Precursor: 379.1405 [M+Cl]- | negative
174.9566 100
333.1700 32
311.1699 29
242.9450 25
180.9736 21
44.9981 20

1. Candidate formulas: C12H29N2O7P (-0.4 ppm), C15H20N8O2 (+0.5 ppm), C13H29ClN2O6 (-0.9 ppm), C12H29FN4O2S2 (-1.4 ppm), C20H22F2N2O (+3.1 ppm); 24 CHNOPSFCl formulas within 5 ppm
2. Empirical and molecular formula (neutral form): C15H20N8O2
3. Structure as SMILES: CN(C)CC(=O)N1CCN(C(=O)c2ccc(-n3cnnn3)cn2)CC1
4. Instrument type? Orbitrap ID-X
5. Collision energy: NCE 20
